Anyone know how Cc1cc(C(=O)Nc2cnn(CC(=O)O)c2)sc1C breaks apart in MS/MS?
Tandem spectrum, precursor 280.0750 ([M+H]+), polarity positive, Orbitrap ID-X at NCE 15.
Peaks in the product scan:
| m/z | rel. int. | ion |
|---|---|---|
| 113.0419 | 5 | C6H9S+ |
| 139.0214 | 16 | C7H7OS+ |
| 234.0697 | 23 | C11H12N3OS+ |
| 280.0751 | 100 | C12H14N3O3S+ |
